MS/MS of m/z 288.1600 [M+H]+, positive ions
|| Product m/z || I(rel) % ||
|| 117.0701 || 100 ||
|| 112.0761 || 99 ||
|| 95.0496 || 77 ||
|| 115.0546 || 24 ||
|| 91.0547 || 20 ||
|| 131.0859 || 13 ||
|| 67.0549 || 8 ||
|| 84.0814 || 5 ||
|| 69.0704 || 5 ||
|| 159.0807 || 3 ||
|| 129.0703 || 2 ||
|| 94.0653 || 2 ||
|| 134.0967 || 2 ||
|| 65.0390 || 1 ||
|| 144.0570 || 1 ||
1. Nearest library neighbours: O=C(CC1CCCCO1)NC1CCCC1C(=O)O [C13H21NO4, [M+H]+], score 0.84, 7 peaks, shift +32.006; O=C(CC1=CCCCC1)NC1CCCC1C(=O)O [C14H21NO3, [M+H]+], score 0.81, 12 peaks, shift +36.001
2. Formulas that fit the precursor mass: C8H23FN5O3P (+1.6 ppm), C17H21NO3 (+2.0 ppm), C11H23F2NO5 (-5.9 ppm), C12H21F4NO2 (+6.6 ppm); 16 CHNOPSFCl formulas within 10 ppm
3. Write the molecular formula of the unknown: C17H21NO3
4. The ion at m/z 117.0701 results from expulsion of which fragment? C8H13NO3
5. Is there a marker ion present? 91.0547 = benzyl/tropylium
6. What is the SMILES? C=CC(CC(=O)NC1CCCC1C(=O)O)c1ccccc1
7. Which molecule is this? rac-(1R,2S)-2-(3-phenylpent-4-enamido)cyclopentane-1-carboxylic acid
8. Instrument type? Bruker timsTOF Pro 2
9. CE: 40 eV
10. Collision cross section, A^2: 164.2
